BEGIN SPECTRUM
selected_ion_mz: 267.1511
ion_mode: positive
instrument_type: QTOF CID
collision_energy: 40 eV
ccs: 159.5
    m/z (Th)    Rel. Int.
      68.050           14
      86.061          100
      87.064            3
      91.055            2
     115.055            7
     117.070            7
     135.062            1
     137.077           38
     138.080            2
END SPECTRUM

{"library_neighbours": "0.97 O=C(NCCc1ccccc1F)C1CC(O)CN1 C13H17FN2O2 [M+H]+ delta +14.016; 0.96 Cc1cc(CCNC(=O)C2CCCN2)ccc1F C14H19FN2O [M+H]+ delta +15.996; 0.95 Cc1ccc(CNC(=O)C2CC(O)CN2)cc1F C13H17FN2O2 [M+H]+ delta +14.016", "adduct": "[M+H]+", "formula": "C14H19FN2O2", "rdbe": "6", "groups": "amide; alcohol; secondary amine; benzene ring; pyrrolidine; aryl fluoride", "smiles": "Cc1cc(F)ccc1CCNC(=O)C1CC(O)CN1"}
